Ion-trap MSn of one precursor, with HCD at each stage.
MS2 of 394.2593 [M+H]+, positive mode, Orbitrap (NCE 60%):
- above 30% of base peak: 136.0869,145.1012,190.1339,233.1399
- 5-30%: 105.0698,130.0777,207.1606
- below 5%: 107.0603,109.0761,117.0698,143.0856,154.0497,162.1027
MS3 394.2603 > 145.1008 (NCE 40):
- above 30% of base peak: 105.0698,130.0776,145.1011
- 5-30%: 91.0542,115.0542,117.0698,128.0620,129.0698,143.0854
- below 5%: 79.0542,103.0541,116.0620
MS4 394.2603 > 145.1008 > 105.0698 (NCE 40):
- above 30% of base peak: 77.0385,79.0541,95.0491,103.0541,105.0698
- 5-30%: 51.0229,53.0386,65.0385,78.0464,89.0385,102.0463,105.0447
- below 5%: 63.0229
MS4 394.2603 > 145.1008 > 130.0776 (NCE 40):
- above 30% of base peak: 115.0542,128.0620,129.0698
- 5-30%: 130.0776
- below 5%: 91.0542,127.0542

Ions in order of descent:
C23H32N5O+ -(C12H19N5O)-> C11H13+ -(C3H4)-> C8H9+
C23H32N5O+ -(C12H19N5O)-> C11H13+ -(CH3)-> C10H10+
formula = C23H31N5O
smiles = C1CCc2ccc(C)cc2C1NC(=O)NC1CCN(c2cc(C)nc(C)n2)CC1
